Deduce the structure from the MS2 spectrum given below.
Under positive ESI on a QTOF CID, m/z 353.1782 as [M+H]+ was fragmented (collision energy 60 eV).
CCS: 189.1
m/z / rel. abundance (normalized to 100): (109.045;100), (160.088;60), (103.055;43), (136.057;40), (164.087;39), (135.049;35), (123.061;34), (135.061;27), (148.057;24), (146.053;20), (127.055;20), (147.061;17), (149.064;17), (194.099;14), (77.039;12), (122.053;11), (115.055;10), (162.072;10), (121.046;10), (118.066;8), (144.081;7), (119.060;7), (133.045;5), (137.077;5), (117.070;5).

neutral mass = 352.1699
precursor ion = C20H22FN4O+
fragments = 164.087 C10H11FN+, 136.057 C8H7FN+, 135.049 C8H6FN+, 123.061 C8H8F+, 109.045 C7H6F+
diagnostic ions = 109.045 = fluorobenzyl
formula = C20H21FN4O
rdbe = 12
smiles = Fc1ccc(C2CN(Cc3nnc(-c4ccccc4)n3C)CCO2)cc1
